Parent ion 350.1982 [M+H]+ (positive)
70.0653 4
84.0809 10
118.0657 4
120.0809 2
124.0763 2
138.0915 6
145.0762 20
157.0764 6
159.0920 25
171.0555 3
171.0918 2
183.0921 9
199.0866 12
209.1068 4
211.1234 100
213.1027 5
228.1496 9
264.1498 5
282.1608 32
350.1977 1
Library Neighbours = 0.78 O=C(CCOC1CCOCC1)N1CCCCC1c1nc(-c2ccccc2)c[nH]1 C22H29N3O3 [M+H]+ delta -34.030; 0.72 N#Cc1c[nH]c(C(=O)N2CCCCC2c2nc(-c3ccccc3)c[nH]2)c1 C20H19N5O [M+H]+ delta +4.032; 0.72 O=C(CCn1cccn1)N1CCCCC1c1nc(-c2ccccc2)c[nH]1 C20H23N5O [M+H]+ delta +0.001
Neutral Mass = 349.1903
Candidate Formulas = C20H23N5O (+1.9 ppm), C17H29F2NO2S (+6.3 ppm), C20H28FNOS (+9.6 ppm); 29 CHNOPSFCl formulas within 10 ppm
Formula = C20H23N5O
Fragments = 282.1608 C17H20N3O+, 211.1234 C14H15N2+, 159.0920 C10H11N2+
Groups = amide; benzene ring; piperidine; imidazole
Smiles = O=C(CCn1ccnc1)N1CCCCC1c1nc(-c2ccccc2)c[nH]1
Name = 3-(1H-imidazol-1-yl)-1-[2-(4-phenyl-1H-imidazol-2-yl)piperidin-1-yl]propan-1-one
Instrument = Bruker timsTOF Pro 2
Collision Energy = 40 eV
Ccs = 178.4
